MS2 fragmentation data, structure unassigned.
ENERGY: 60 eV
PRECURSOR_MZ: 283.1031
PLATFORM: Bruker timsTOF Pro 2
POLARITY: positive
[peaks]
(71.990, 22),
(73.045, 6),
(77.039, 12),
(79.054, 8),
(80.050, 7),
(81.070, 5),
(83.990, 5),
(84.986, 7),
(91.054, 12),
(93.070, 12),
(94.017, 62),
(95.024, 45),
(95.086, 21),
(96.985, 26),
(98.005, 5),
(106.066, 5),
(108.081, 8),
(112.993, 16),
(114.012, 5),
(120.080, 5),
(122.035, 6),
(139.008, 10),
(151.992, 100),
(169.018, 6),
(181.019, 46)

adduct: [M+H]+
neutral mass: 282.0951
precursor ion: C12H16FN4OS+
fragments: 151.992 C5H2N3OS+, 96.985 C3HN2S+, 95.086 C7H11+, 91.054 C7H7+, 77.039 C6H5+
formula: C12H15FN4OS
rdbe: 7
groups: aniline nitrogen; piperidine
smiles: FCCC1CCCN(c2nnc(-c3ccon3)s2)C1
